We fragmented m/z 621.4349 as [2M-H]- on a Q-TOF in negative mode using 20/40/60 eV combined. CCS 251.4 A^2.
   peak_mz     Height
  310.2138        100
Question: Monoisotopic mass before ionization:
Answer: 311.2209
Question: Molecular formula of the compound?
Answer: C16H29N3O3
Question: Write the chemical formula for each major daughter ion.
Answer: 310.2138 C16H28N3O3-
